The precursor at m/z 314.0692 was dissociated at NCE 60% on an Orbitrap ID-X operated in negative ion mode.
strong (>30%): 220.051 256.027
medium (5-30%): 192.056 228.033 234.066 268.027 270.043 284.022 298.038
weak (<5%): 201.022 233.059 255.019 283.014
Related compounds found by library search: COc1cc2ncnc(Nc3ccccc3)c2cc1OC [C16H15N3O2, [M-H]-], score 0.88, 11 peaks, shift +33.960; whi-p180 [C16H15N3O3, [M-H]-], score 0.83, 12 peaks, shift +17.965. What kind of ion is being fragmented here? [M-H]-. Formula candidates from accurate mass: C12H12F3N5S (-0.2 ppm), C9H11ClFN9O (+1.8 ppm), C16H14ClN3O2 (-3.1 ppm); 29 CHNOPSFCl formulas within 5 ppm. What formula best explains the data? C16H14ClN3O2. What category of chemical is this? Organoheterocyclic compounds > Diazanaphthalenes > Benzodiazines. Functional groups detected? methoxy; aniline nitrogen; benzene ring; pyrimidine; aryl chloride. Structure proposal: COc1cc2ncnc(Nc3cccc(Cl)c3)c2cc1OC. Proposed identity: Tyrphostin.
